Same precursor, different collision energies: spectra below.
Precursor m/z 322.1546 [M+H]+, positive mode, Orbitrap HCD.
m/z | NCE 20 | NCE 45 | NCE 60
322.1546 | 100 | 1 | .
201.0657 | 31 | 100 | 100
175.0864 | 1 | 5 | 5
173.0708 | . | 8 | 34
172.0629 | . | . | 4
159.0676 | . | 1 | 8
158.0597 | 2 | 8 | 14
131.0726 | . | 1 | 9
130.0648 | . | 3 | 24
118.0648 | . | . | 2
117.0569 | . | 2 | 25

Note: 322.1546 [C19H20N3O2+] is the top peak at low CE, replaced by 201.0657 [C11H9N2O2+] once the energy is high.
{"fragments": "201.0657 C11H9N2O2+; 173.0708 C10H9N2O+; 158.0597 C10H8NO+; 130.0648 C9H8N+; 117.0569 C8H7N+", "formula": "C19H19N3O2", "smiles": "O=C(NCCc1ccccc1)NCc1ccc(-c2ccco2)nc1"}
